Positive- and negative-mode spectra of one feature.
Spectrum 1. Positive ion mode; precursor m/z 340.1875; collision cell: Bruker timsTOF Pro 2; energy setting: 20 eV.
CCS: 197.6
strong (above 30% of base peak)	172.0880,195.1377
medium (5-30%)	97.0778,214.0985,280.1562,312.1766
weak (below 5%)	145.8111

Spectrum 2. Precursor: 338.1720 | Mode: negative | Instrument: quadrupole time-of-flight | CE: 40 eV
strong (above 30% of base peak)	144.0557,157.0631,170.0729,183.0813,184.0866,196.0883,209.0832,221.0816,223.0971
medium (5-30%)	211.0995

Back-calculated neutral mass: 339.1802 from 340.1875 as [M+H]+; 339.1793 from 338.1720 as [M-H]-.
Molecular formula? C17H21N7O
Q: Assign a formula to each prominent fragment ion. from the [M-H]- precursor, 223.0971 C13H11N4-, 221.0816 C13H9N4-, 209.0832 C12H9N4-, 170.0729 C10H8N3-, 144.0557 C8H6N3-
Best-matching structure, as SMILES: COC1CC(c2nc(-c3cccnc3)c[nH]2)N(Cc2cnnn2C)C1
